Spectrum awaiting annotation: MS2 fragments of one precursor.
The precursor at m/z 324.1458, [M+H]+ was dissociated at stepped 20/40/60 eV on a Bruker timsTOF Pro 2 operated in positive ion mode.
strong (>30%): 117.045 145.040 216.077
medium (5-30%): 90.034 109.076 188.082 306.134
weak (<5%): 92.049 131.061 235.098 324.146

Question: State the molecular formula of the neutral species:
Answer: C17H17N5O2
Question: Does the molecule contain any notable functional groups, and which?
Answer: amide, benzene ring, pyridine, imidazole
Question: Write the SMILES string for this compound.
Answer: Cc1ccc(NC(=O)CN(C)C(=O)c2ccc3[nH]cnc3c2)nc1
